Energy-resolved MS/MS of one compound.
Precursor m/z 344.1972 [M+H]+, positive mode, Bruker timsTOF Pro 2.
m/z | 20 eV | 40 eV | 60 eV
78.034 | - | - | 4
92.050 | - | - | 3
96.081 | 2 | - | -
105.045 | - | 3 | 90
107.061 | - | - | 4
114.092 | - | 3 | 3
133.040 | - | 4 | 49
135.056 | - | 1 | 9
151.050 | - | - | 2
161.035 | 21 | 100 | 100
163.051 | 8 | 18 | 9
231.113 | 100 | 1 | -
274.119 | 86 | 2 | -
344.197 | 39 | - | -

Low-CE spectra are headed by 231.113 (C13H15N2O2+); high-CE spectra are headed by 161.035 (C8H5N2O2+).
FRAGMENTS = 274.119 C14H16N3O3+; 231.113 C13H15N2O2+; 163.051 C8H7N2O2+; 161.035 C8H5N2O2+; 133.040 C7H5N2O+; 105.045 C6H5N2+
FORMULA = C19H25N3O3
SMILES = CC(C)(C)Cn1c(=O)[nH]c2cccc(C(=O)N3CCC4(COC4)C3)c21
